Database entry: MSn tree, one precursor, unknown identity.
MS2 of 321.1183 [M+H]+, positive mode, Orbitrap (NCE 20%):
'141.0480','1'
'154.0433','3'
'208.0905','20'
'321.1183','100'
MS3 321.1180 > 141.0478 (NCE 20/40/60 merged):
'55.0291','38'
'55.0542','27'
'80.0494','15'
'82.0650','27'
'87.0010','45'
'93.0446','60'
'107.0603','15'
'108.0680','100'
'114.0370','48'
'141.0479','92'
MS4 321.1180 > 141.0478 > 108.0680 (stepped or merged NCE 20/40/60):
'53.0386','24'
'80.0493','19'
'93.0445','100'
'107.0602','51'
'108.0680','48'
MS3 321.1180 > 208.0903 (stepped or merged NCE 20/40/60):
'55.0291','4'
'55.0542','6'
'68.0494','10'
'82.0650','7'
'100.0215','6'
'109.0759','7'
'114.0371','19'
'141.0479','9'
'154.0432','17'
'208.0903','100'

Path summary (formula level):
C15H18FN4OS+ -(C5H4FNO)-> C10H14N3S+
FORMULA: C15H17FN4OS
SMILES: Fc1ccc(OCC2CCN(c3nc(C4CC4)ns3)C2)nc1
